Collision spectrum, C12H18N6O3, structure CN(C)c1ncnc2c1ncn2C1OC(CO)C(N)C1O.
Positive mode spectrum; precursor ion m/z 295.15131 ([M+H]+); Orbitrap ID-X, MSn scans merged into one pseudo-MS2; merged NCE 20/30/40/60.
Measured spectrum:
| m/z | rel. int. |
|---|---|
| 164.09326 | 100 |
| 120.04312 | 15 |
| 295.15181 | 14 |
| 121.05092 | 11 |
| 122.05876 | 7 |
| 149.06973 | 5 |
| 94.03999 | 4 |
| 162.07764 | 4 |
| 123.06658 | 4 |
| 67.02909 | 3 |
| 108.04311 | 3 |
| 119.03531 | 3 |
